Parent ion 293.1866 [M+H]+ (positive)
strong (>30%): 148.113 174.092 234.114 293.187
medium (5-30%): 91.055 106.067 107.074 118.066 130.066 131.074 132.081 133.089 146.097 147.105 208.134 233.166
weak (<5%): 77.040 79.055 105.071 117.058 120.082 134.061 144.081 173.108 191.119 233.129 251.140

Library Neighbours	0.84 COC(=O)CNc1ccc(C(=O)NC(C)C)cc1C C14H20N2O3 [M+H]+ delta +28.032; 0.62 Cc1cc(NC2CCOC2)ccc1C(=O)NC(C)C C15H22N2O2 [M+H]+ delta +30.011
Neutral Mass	292.1787
Formula	C16H24N2O3
Fragments	234.114 C13H16NO3+; 174.092 C11H12NO+; 148.113 C10H14N+
Smiles	O=C(NC(C)C)c1ccc(NC(CC)C(=O)OC)cc1C
Instrument	Bruker timsTOF Pro 2
Collision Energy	stepped 20/40/60 eV
Ccs	177.2
